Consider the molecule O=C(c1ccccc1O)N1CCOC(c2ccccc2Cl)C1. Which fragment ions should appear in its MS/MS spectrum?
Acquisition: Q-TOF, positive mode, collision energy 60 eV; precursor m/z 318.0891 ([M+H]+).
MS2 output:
high (above 30% of base peak) at m/z 93.034 [C6H5O+], 121.029 [C7H5O2+].
mid (5-30%) at m/z 65.039 [C5H5+], 77.039 [C6H5+], 91.055 [C7H7+], 103.055 [C8H7+], 115.055 [C9H7+], 117.058 [C8H7N+], 118.065 [C8H8N+], 119.073 [C8H9N+], 125.015 [C7H6Cl+], 130.066 [C9H8N+], 144.082 [C10H10N+], 177.070, 178.078, 181.066, 195.080.
low (below 5%) at m/z 128.063 [C10H8+], 152.063, 167.085.
